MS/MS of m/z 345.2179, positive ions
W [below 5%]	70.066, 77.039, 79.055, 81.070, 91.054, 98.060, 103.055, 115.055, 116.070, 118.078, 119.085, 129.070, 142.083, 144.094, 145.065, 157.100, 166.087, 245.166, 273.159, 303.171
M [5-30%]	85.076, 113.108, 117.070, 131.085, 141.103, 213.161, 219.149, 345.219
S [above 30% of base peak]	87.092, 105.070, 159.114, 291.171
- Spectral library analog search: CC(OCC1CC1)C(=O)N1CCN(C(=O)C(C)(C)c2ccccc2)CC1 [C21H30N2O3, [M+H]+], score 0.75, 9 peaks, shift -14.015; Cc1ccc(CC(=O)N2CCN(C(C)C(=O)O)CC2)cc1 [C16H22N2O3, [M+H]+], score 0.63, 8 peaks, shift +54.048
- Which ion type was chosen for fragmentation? [M+H]+
- Formula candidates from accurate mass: C15H31F3N2OS (-0.9 ppm), C20H28N2O3 (+1.8 ppm), C19H33ClO3 (-3.5 ppm), C17H32N2O3S (-8.0 ppm); 27 CHNOPSFCl formulas within 10 ppm
- Top-ranked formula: C20H28N2O3
- Major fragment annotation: 291.171 C16H23N2O3+, 159.114 C7H15N2O2+, 105.070 C8H9+
- What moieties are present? amide; benzene ring; piperazine
- Candidate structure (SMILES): Cc1ccccc1CC(=O)N1CCN(C(=O)C(C)OCC2CC2)CC1
- Which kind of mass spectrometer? Bruker timsTOF Pro 2
- Which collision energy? stepped 20/40/60 eV
- CCS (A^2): 186.7
